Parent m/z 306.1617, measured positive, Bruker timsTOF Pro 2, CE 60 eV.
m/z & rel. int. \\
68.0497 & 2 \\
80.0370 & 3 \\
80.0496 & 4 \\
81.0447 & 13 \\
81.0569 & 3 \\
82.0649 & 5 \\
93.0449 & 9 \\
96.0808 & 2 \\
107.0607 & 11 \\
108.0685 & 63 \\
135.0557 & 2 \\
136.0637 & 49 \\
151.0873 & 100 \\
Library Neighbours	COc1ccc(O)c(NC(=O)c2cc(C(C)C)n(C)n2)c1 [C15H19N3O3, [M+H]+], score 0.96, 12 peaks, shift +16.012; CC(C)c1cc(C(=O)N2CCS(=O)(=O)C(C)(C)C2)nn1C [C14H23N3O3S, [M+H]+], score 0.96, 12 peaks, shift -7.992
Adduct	[M+H]+
Formula	C16H20FN3O2
Precursor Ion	C16H21FN3O2+
Smiles	n1(C)nc(C(=O)N(C)c2ccc(F)cc2OC)cc1C(C)C
